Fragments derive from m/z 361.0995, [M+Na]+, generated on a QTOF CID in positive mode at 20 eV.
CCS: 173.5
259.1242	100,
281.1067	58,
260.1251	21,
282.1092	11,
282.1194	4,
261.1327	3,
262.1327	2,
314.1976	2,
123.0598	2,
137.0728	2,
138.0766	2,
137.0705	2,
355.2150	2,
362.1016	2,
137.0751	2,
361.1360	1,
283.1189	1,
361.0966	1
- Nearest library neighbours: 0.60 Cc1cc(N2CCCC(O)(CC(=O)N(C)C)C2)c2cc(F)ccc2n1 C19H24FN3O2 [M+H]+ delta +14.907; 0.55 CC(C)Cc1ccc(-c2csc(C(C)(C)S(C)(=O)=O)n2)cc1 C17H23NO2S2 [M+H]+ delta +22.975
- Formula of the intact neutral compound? C16H19FN2O3S
- What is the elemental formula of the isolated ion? C16H19FN2NaO3S+
- Elucidated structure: COc1cc(NC(C)c2ccccc2F)ccc1NS(C)(=O)=O
